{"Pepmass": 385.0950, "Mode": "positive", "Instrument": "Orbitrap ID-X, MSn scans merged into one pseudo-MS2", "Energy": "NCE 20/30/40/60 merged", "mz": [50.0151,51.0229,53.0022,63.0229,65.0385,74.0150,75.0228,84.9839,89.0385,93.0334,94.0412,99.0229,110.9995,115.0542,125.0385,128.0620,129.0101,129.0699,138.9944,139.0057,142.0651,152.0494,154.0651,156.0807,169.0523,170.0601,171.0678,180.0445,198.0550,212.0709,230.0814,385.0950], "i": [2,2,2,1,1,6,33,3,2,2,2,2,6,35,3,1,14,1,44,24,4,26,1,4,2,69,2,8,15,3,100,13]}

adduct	[M+H]+
candidate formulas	C20H17ClN2O4 (+0.1 ppm), C17H21Cl2F3O2 (+1.7 ppm), C13H23Cl2N4O3P (-2.0 ppm), C13H19ClF6N2S (+4.1 ppm); 87 CHNOPSFCl formulas within 5 ppm
formula	C20H17ClN2O4
name	Rebamipide methyl ester
smiles	c12ccccc1[nH]c(=O)cc2CC(NC(=O)c1ccc(Cl)cc1)C(=O)OC
